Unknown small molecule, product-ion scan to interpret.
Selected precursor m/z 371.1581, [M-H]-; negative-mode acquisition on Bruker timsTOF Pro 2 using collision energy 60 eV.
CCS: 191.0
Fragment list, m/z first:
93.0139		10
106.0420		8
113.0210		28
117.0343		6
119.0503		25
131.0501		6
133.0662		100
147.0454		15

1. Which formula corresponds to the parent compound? C21H22F2N2O2
2. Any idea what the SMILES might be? CN1CCC(NC(=O)C2COc3ccccc3C2)C1c1ccc(F)c(F)c1
